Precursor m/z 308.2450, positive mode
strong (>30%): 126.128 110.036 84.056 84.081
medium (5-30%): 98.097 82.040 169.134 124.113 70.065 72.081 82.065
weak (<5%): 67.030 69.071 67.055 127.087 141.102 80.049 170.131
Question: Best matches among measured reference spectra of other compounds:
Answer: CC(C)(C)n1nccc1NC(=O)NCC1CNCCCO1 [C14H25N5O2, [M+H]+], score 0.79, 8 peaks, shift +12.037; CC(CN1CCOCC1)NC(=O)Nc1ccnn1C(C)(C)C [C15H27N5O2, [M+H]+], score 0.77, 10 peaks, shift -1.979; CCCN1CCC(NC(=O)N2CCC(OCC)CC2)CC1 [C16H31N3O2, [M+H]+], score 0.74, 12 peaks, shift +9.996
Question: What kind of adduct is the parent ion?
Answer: [M+H]+
Question: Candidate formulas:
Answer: C16H29N5O (+1.7 ppm), C14H34N3O2P (-3.7 ppm), C15H34ClN3O (-4.3 ppm), C15H33NO5 (+6.0 ppm), C13H33N5OS (-9.3 ppm); 6 CHNOPSFCl formulas within 10 ppm
Question: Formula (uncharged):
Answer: C16H29N5O
Question: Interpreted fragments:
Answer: 126.128 C8H16N+, 110.036 C4H4N3O+, 84.056 C3H6N3+
Question: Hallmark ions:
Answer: 84.081 = tetrahydropyridinium (piperidine type)
Question: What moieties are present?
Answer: tertiary amine; urea; piperidine; pyrazole
Question: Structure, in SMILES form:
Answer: CCCN1CCC(NC(=O)Nc2ccnn2C(C)CC)CC1
Question: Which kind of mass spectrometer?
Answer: Bruker timsTOF Pro 2
Question: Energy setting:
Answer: 60 eV
Question: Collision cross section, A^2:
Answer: 178.2
